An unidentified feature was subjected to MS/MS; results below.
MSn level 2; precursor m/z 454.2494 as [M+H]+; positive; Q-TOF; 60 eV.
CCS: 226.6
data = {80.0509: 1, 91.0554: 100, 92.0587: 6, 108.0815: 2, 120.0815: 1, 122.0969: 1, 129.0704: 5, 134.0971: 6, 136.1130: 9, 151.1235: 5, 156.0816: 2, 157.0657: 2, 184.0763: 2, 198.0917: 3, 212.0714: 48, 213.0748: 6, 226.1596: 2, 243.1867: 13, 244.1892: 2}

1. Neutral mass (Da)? 453.2416
2. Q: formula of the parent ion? C29H32N3O2+
3. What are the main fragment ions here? 243.1867 C16H23N2+; 212.0714 C13H10NO2+; 151.1235 C9H15N2+; 136.1130 C9H14N+; 134.0971 C9H12N+; 129.0704 C10H9+; 91.0554 C7H7+
4. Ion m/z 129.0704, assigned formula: C10H9+
5. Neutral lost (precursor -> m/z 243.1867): C13H9NO2
6. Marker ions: 91.0554 = benzyl/tropylium
7. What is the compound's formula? C29H31N3O2
8. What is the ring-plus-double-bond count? 16
9. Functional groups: amide, tertiary amine, benzene ring, pyridine, piperidine, pyrrolidine
10. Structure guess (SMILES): Cc1[nH]c(=O)c(C(=O)N2CC3CCC2C2CN(Cc4ccccc4)CC32)cc1-c1ccccc1
